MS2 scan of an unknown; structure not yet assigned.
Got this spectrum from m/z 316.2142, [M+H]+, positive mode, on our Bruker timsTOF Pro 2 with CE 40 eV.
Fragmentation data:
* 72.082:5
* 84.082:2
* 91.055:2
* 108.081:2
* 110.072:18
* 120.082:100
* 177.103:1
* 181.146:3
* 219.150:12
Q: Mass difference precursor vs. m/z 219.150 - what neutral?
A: C4H7N3
Q: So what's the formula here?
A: C17H25N5O
Q: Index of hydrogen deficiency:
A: 8
Q: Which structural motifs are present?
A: amide, tertiary amine, benzene ring
Q: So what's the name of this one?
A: 2-{[(4,5-dimethyl-4H-1,2,4-triazol-3-yl)methyl](propyl)amino}-N-(2-methylphenyl)acetamide
Q: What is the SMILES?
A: CCCN(CC(=O)Nc1ccccc1C)Cc1nnc(C)n1C
